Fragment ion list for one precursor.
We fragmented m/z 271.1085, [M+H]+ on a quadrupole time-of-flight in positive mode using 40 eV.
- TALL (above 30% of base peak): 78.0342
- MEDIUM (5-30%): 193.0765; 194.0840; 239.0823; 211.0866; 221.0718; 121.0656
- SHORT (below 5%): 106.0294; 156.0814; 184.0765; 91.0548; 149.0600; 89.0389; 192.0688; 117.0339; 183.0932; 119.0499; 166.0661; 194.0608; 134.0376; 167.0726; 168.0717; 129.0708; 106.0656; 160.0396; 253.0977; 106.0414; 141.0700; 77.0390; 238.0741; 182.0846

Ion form [M+H]+; neutral M computed as 271.1085 - 1.0073 = 270.1012.
A 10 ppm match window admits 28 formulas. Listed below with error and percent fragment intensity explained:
C12H15FN2O4 -1.3 ppm, 86%
C15H14N2O3 +2.9 ppm, 96%
C9H15N6O2P +6.7 ppm, 99%
C8H11FN8O2 +8.6 ppm, 96%
Equal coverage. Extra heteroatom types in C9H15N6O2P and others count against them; C15H14N2O3 stands (+2.9 ppm, RDBE 10).
Peak-by-peak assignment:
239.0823 C14H11N2O2+, loss of methanol (CH4O)
211.0866 C13H11N2O+, loss of C2H4O2
194.0840 C13H10N2+, loss of C2H5O3
193.0765 C13H9N2+, loss of C2H6O3
78.0342 C5H4N+, loss of C10H11NO3
All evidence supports C15H14N2O3 with the connectivity COC(=O)c1ccc(C)c(NC(=O)c2ccccn2)c1.
